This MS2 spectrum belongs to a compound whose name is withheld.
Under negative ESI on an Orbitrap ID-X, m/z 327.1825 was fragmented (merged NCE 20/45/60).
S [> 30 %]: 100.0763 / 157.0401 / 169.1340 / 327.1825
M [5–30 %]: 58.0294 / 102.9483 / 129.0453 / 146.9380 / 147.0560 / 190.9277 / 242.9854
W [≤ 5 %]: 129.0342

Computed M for [M-H]-: 327.1825 + 1.0073 = 328.1898
Formula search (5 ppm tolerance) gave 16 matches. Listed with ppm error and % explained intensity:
C18H24N4O2 -0.5 ppm, 88%
C15H25FN4O3 -3.9 ppm, 62%
C11H21FN10O +4.2 ppm, 70%
In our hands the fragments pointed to C18H24N4O2: -0.5 ppm, RDBE 9.
Diagnostic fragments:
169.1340 C9H17N2O-, loss of C9H6N2O
157.0401 C9H5N2O-, loss of C9H18N2O
129.0453 C8H5N2-, loss of C10H18N2O2
100.0763 C5H10NO-, loss of C13H13N3O
58.0294 C2H4NO-, loss of C16H19N3O
Fragment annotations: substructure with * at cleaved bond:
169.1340 *N1CCCC(C(=O)NCCC)C1
157.0401 *C(=O)Cc1ccc2cn[nH]c2c1
129.0453 *Cc1ccc2cn[nH]c2c1
100.0763 *C(*)C(=O)NCCC
We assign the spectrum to 1-[2-(1H-indazol-6-yl)acetyl]-N-propylpiperidine-3-carboxamide, formula C18H24N4O2, SMILES CCCNC(=O)C1CCCN(C(=O)Cc2ccc3cn[nH]c3c2)C1.
